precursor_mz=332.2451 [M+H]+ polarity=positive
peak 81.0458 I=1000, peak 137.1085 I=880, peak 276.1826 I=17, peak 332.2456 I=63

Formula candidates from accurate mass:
C18H29N5O (+1.9 ppm), C18H37NS2 (+3.3 ppm), C17H33NO5 (+5.9 ppm); 9 CHNOPSFCl formulas within 10 ppm
Candidate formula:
C18H29N5O
MS2 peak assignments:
137.1085 C8H13N2+; 81.0458 C4H5N2+
Sum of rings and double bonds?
7
Annotation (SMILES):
Cc1noc(C)c1CN1CCN(Cc2cnn(C(C)(C)C)c2)CC1
Title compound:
1-[(1-tert-butyl-1H-pyrazol-4-yl)methyl]-4-[(3,5-dimethyl-1,2-oxazol-4-yl)methyl]piperazine
MS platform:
Bruker timsTOF Pro 2
Collision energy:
stepped 20/40/60 eV
CCS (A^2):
194.0
